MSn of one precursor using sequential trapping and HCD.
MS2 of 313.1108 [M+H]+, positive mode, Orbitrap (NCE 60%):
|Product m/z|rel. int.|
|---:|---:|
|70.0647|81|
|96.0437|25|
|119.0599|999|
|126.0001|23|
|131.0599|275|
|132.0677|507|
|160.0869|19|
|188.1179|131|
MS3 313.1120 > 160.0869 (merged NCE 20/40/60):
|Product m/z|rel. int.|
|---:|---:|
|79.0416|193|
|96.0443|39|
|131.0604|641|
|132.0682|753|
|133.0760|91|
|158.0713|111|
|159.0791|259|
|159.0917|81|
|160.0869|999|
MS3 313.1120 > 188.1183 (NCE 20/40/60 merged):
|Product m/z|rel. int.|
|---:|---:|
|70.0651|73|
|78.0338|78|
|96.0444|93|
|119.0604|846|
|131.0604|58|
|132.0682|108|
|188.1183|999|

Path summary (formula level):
C16H17N4OS+ -(C7H7NOS)-> C9H10N3+
C16H17N4OS+ -(C5H3NOS)-> C11H14N3+
Anyone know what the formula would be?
C16H16N4OS
Write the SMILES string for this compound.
O=C(Nc1cccs1)N(Cc1cnc2ccccn12)C1CC1
